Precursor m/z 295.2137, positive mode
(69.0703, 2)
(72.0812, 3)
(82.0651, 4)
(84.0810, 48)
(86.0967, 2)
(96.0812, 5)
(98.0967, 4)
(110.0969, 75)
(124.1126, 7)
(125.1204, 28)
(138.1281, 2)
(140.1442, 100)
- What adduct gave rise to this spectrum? [M+H]+
- State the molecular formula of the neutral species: C15H26N4O2
- Which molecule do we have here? 3-methyl-N-[1-(3-methyl-1,2,4-oxadiazol-5-yl)ethyl]-2-(piperidin-1-yl)butanamide
- Output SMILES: Cc1noc(C(C)NC(=O)C(C(C)C)N2CCCCC2)n1
- MS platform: Bruker timsTOF Pro 2
- CE: 60 eV
- Collision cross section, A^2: 172.5
